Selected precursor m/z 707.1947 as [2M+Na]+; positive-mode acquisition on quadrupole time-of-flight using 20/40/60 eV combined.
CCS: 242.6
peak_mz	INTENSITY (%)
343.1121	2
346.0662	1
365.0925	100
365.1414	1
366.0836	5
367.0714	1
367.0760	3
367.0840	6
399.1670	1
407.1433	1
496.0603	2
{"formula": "C16H17F3N2OS", "precursor_ion": "C32H34F6N4NaO2S2+", "rdbe": "8"}
